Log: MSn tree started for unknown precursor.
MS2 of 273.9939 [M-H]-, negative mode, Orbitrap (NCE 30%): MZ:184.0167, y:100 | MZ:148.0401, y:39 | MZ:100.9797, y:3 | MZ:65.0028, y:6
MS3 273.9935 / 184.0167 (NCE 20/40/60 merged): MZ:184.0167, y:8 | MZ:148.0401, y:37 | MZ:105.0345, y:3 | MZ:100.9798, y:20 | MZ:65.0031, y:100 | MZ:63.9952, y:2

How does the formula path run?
C10H9ClNO4S-, minus C2H2O2S gives C8H7ClNO2-
- Empirical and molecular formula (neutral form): C10H10ClNO4S
- Putative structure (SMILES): C1CC(NC(=O)c2ccc(Cl)o2)(C(=O)O)CS1
